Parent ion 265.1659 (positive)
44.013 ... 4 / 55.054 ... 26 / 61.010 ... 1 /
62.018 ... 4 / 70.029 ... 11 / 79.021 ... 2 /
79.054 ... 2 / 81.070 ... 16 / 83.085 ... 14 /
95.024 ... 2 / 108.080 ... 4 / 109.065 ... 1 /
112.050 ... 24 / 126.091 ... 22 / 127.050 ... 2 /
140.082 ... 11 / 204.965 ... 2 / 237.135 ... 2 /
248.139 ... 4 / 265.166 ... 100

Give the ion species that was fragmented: [M+H]+
Which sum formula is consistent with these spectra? C13H20N4O2
Which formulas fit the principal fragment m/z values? 248.139 C13H18N3O2+, 140.082 C6H10N3O+, 126.091 C7H12NO+, 112.050 C4H6N3O+, 83.085 C6H11+, 81.070 C6H9+, 70.029 C3H4NO+, 55.054 C4H7+
So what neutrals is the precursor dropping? H3N (ammonia) to 248.139
Proposed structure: CCOc1ccnc(NC2CCC(C(N)=O)CC2)n1
MS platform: Orbitrap ID-X, MSn scans merged into one pseudo-MS2
Which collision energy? NCE 15/20/30/40/60 merged
